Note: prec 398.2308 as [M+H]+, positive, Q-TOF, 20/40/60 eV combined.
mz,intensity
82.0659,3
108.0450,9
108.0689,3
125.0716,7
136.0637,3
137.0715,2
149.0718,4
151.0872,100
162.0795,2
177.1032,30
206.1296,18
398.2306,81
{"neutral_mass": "397.2226", "precursor_ion": "C20H28N7O2+", "fragments": "206.1296 C11H16N3O+, 177.1032 C10H13N2O+, 151.0872 C8H11N2O+", "formula": "C20H27N7O2", "rdbe": "11", "groups": "amide, methoxy, tertiary amine, aniline nitrogen, pyridine, piperazine", "smiles": "COc1ccnc(N2CCN(CC(=O)N3CCN(c4cnccn4)CC3)CC2)c1"}
